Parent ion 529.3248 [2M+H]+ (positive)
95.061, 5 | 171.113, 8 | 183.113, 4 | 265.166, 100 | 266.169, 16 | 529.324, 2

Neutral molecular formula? C13H20N4O2
Proposed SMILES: CC(=O)N1CCC(C)(C(=O)NCc2c[nH]nc2C)C1
MS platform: Bruker timsTOF Pro 2
Energy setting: 20 eV
Collision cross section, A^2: 221.2
